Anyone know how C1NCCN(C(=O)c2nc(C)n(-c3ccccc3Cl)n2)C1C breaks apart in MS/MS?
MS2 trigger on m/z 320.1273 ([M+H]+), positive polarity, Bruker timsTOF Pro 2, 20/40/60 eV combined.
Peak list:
     peak_mz       I(rel)          Ion
======================================
    320.1279          100 C15H19ClN5O+
    220.0295           51  C10H7ClN3O+
    219.0442           40   C10H8ClN4+
    263.0703           36 C12H12ClN4O+
    151.0067           24
     99.0007           11
    123.0007            9
    111.0005            8      C6H4Cl+
Collision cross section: 173.4
